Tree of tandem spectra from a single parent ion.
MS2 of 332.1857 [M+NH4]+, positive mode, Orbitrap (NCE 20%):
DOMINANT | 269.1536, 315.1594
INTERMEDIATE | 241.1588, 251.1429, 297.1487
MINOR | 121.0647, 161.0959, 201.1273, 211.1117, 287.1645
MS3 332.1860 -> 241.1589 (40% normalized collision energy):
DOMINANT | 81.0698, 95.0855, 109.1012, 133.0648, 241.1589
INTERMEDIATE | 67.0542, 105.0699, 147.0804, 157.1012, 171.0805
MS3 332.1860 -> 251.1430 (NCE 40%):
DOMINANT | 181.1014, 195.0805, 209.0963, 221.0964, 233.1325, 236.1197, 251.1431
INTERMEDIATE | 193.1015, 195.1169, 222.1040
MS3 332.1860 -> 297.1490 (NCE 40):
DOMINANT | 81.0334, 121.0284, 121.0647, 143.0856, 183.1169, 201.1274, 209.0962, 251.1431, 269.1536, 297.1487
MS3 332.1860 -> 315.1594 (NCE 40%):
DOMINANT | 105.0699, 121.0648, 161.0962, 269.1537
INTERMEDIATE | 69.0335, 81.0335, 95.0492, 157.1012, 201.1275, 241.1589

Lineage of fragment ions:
C19H26NO4+ -(C2H5NO3)-> C17H21O+
C19H26NO4+ -(CH7NO3)-> C18H19O+
C19H26NO4+ -(H5NO)-> C19H21O3+
C19H26NO4+ -(H3N)-> C19H23O4+
Deduce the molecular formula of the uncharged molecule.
C19H22O4
Molecule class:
Lipids and lipid-like molecules > Prenol lipids > Diterpenoids
Elucidated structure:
CC1=CC(=O)CC2C1CCC(C)C21COC(c2ccoc2)C1=O
Name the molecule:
cis-Dehydrocrotonin
